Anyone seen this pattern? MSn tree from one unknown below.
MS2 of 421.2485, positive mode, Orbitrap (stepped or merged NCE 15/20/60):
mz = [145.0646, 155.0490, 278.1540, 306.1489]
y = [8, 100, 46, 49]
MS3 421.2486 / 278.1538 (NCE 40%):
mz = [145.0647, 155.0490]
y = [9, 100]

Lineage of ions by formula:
C26H33N2O3+, minus C7H13NO2 gives C19H20NO+
ADDUCT: [M+H]+
FORMULA: C26H32N2O3
SMILES: O=C(C1CC2CCCCC2N1C(=O)c1ccc2ccccc2c1)N1CCCC(O)CC1
